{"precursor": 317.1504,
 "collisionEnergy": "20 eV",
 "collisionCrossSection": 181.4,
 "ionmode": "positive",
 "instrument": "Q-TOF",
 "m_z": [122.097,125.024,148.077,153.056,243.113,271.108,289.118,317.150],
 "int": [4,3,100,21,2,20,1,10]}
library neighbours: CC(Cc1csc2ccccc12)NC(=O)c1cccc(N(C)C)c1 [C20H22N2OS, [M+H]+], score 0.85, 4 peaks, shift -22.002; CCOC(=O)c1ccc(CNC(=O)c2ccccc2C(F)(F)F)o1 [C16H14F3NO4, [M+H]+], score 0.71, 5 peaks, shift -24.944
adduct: [M+H]+
formula: C17H20N2O4
precursor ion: C17H21N2O4+
fragments: 271.108 C15H15N2O3+, 153.056 C8H9O3+, 148.077 C9H10NO+
neutral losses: C2H6O (ethanol) to 271.108
smiles: CCOC(=O)c1ccc(CNC(=O)c2ccc(N(C)C)cc2)o1
